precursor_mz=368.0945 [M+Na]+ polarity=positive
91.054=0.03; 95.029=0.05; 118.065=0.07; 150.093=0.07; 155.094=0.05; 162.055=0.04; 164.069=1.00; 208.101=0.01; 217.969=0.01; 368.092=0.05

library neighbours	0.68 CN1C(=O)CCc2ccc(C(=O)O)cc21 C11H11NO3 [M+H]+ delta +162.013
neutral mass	345.1046
formula	C15H20FNO5S
precursor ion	C15H20FNNaO5S+
smiles	COCC1(C(=O)OC)CCCCN1S(=O)(=O)c1cccc(F)c1
instrument	Bruker timsTOF Pro 2
collision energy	40 eV
ccs	175.3
